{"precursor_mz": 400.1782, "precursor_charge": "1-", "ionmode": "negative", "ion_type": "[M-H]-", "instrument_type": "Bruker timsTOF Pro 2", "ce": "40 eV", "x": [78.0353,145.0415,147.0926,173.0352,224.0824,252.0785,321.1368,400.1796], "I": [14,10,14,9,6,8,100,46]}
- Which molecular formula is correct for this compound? C23H23N5O2
- What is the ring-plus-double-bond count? 15
- Substructures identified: amide; aniline nitrogen; benzene ring; pyridine
- Name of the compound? 6-[(cyclopropylmethyl)amino]-N-{[3-(pyridine-4-amido)phenyl]methyl}pyridine-3-carboxamide
- Top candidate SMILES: O=C(NCc1cccc(NC(=O)c2ccncc2)c1)c1ccc(NCC2CC2)nc1
